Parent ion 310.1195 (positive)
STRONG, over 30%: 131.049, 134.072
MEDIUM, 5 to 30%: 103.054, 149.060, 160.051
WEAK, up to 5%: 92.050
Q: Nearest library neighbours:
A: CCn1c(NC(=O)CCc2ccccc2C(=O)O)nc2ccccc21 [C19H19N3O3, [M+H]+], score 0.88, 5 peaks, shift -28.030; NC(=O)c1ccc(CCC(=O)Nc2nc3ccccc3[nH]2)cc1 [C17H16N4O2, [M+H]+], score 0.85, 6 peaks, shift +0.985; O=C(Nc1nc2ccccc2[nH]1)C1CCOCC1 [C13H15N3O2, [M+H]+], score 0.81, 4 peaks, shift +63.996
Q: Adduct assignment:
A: [M+H]+
Q: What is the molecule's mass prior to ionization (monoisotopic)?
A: 309.1113
Q: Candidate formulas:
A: C9H17ClFN7O2 (+1.9 ppm), C17H15N3O3 (+2.9 ppm), C11H17F2N3O5 (-4.5 ppm); 40 CHNOPSFCl formulas within 10 ppm
Q: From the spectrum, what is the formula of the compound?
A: C17H15N3O3
Q: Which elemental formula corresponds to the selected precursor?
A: C17H16N3O3+
Q: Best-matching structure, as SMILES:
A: O=C(CCc1ccccc1C(=O)O)Nc1nc2ccccc2[nH]1
Q: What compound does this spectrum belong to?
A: 2-{2-[(1H-1,3-benzodiazol-2-yl)carbamoyl]ethyl}benzoic acid
Q: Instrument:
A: Bruker timsTOF Pro 2
Q: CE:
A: 40 eV
Q: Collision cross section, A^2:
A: 171.1
